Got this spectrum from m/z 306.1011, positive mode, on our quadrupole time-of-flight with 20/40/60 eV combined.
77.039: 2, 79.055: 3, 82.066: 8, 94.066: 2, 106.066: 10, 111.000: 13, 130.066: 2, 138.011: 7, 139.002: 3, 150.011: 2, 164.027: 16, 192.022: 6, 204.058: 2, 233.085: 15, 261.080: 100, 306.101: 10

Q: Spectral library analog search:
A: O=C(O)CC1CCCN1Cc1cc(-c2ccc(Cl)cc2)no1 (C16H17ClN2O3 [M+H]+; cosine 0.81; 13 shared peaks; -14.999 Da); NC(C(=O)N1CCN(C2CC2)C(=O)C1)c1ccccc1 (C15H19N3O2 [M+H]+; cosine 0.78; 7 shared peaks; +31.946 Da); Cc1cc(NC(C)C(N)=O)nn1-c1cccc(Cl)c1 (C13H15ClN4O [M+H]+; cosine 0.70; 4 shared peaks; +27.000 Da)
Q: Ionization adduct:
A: [M+H]+
Q: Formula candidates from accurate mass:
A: C15H16ClN3O2 (+2.4 ppm), C14H16N3O3P (+2.9 ppm), C10H17Cl2N7 (+5.2 ppm); 49 CHNOPSFCl formulas within 10 ppm
Q: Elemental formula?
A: C15H16ClN3O2
Q: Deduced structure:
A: NC(=O)C1CCCN1Cc1cc(-c2ccc(Cl)cc2)no1
